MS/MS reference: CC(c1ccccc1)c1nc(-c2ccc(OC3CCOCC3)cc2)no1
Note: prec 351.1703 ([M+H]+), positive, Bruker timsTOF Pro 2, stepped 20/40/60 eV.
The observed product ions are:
# mass/charge|Height|Ion
77.0394|0.06|C6H5+
79.0550|0.06|C6H7+
103.0550|0.06|C8H7+
105.0705|1.00|C8H9+
135.0564|0.14|C7H7N2O+
219.1138|0.36|C12H15N2O2+
